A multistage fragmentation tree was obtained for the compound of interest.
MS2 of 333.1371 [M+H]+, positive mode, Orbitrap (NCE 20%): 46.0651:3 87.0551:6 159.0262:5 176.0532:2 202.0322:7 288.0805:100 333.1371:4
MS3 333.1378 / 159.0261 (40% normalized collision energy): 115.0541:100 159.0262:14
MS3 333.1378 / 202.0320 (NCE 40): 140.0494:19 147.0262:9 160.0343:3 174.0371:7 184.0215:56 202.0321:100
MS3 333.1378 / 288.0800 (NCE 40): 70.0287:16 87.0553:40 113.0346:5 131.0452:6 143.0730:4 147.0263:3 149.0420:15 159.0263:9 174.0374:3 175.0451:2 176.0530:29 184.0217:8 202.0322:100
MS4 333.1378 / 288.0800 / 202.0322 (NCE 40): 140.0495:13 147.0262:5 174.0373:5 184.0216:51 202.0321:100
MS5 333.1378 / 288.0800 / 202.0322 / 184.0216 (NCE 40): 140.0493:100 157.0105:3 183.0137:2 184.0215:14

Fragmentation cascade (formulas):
C16H21N4O2S+, minus C6H14N4O2 gives C10H7S+
C16H21N4O2S+, minus C5H13N3O gives C11H8NOS+
C16H21N4O2S+, minus C2H7N gives C14H14N3O2S+, minus C3H6N2O gives C11H8NOS+, minus H2O gives C11H6NS+
formula	C16H20N4O2S
name	N-[2-(1-benzothiophen-3-yl)-2-(dimethylamino)ethyl]-2-oxoimidazolidine-1-carboxamide
smiles	CN(C)C(CNC(=O)N1CCNC1=O)c1csc2ccccc12
